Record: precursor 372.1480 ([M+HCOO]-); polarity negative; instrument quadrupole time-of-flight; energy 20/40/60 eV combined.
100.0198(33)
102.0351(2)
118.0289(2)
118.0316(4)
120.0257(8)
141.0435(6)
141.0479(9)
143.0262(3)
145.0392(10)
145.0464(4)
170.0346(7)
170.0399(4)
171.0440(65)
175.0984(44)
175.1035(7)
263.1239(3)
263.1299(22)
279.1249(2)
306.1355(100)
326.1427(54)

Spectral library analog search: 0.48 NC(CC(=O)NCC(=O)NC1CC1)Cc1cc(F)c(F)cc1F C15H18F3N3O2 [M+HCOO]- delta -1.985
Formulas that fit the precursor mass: C17H18FN5O (+0.8 ppm), C10H26N5O3PS (+1.2 ppm), C16H25NO4S (-1.9 ppm), C14H24F3NO2S (+5.5 ppm), C10H23FN5O4P (+8.0 ppm); 36 CHNOPSFCl formulas within 10 ppm
Elemental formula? C17H18FN5O
Major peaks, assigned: 326.1427 C17H17FN5O-, 306.1355 C17H16N5O-, 175.0984 C9H11N4-
Losses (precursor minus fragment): CH2O2 (formic acid from the adduct) to 326.1427
Tentative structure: CN(C)c1ccc(CNC(=O)NCc2ccc(C#N)cc2F)cn1
